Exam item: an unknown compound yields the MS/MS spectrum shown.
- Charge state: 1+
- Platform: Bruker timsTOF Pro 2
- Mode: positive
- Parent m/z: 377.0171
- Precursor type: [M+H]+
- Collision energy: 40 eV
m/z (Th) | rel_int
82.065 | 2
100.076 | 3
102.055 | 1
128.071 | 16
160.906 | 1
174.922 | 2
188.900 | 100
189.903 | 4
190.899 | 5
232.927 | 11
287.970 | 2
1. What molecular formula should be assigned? C13H17BrN2O4S
2. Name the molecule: 2-({[4-(3-bromothiophene-2-carbonyl)morpholin-2-yl]methyl}(methyl)amino)acetic acid
3. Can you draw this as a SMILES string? CN(CC(=O)O)CC1CN(C(=O)c2sccc2Br)CCO1
